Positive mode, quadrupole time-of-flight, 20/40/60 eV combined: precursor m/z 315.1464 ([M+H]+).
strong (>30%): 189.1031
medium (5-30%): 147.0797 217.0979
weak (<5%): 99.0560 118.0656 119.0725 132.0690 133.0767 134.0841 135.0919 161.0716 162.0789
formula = C16H18N4O3
rdbe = 10
groups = amide; lactam; aniline nitrogen; benzene ring
smiles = Cc1cc(NC(=O)C(C)Nc2ccc3c(c2)NC(=O)CC3)no1
